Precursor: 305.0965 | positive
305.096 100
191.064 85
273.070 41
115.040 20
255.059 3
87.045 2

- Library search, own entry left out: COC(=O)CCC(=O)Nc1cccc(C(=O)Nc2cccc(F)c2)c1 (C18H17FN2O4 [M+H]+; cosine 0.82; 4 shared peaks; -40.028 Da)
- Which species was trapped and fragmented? [M+H]+
- Exact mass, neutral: 304.0882
- Formula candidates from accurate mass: C23H12O (+1.3 ppm), C7H18ClFN6O2S (+2.5 ppm), C12H15ClF2N4O (-3.4 ppm), C15H16N2O3S (+3.5 ppm), C10H20ClF2N2O2P (-8.8 ppm); 62 CHNOPSFCl formulas within 10 ppm
- MolecularFormula: C15H16N2O3S
- Note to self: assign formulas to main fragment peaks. 273.070 C14H13N2O2S+, 191.064 C10H11N2S+, 115.040 C5H7O3+
- How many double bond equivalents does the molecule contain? 9
- Translate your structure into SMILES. COC(=O)CCC(=O)Nc1cccnc1-c1csc(C)c1
- MS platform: Bruker timsTOF Pro 2
- CE: 20 eV
- Collision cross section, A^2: 168.6
